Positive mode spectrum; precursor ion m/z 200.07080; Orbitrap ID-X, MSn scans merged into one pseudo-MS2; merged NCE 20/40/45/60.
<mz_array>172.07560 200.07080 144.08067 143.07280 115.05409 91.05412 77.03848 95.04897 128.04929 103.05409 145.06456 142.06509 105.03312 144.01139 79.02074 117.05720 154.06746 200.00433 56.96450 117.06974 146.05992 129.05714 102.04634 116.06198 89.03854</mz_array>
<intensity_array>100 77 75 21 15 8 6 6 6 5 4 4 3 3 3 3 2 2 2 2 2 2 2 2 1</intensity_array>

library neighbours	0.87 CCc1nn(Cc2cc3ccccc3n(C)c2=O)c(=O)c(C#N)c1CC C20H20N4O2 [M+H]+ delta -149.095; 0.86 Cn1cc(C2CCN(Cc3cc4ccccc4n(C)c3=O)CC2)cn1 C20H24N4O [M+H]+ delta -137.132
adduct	[M+H-2H2O]+
neutral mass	235.0845
candidate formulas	C12H13NO4 (+0.8 ppm), C7H14ClN5O2 (+4.5 ppm), C13H9N5 (-4.9 ppm); 5 CHNOPSFCl formulas within 5 ppm
formula	C12H13NO4
smiles	COc1cccc(N2CC(C(=O)O)CC2=O)c1
